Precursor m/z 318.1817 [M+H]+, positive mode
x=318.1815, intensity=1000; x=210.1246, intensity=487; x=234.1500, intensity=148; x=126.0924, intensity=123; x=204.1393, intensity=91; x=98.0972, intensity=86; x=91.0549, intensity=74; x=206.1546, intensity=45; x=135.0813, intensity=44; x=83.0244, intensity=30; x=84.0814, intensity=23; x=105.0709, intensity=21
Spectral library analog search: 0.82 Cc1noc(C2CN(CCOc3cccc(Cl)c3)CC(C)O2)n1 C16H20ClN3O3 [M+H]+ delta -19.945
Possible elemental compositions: C9H25ClFN7O2 (+0.6 ppm), C17H23N3O3 (+1.5 ppm), C15H28NO4P (-3.7 ppm); 23 CHNOPSFCl formulas within 10 ppm
Formula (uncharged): C17H23N3O3
Interpreted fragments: 234.1500 C14H20NO2+; 210.1246 C10H16N3O2+; 126.0924 C7H12NO+
The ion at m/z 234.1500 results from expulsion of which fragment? C3H4N2O
Predicted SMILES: n1oc(C2CN(CCOc3cccc(C)c3)CC(C)O2)nc1C
Instrument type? Bruker timsTOF Pro 2
Collision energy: stepped 20/40/60 eV
Collision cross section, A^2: 182.7
